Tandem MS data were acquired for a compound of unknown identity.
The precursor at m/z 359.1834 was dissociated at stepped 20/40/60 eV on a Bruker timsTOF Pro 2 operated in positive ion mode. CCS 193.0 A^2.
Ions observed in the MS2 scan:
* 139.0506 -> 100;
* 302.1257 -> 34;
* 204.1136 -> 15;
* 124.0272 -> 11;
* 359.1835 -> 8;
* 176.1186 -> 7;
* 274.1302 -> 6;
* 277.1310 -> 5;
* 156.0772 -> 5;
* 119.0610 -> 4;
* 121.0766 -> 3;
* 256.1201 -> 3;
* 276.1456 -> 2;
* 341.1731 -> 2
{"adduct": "[M+H]+", "neutral_mass": "358.1753", "precursor_ion": "C17H23N6O3+", "formula": "C17H22N6O3", "groups": "amide, lactam, methoxy, pyrazole", "smiles": "COc1cc(C(=O)NC2CC(=O)N(C3CC3)C2c2ccnn2C)nn1C"}
